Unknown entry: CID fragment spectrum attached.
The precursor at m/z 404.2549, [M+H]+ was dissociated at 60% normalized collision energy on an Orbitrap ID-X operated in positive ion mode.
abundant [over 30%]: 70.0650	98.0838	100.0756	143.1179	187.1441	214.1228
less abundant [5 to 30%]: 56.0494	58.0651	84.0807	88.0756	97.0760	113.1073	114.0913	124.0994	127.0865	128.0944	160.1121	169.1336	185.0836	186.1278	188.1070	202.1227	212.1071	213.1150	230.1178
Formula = C22H33N3O4
Groups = ketone; alcohol; tertiary amine; benzene ring; indole; piperazine
Smiles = CCn1c(C)c(C(C)=O)c2cc(OCC(O)CN3CCN(CCO)CC3)ccc21
